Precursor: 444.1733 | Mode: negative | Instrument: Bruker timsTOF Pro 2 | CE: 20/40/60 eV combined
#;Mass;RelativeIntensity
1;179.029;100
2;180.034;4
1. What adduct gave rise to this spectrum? [M+HCOO]-
2. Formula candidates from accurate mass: C19H27ClF5N (-0.3 ppm), C21H31Cl2NO2 (+4.8 ppm), C20H25N5O2S (+5.5 ppm), C22H26FN3OS (-7.4 ppm); 92 CHNOPSFCl formulas within 10 ppm
3. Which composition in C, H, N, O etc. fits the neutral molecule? C20H25N5O2S
4. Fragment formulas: 179.029 C8H7N2OS-
5. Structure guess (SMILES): c1(C)cc(C2CCCN(C(=O)CCn3cnc4sc(C)c(C)c4c3=O)C2)n[nH]1
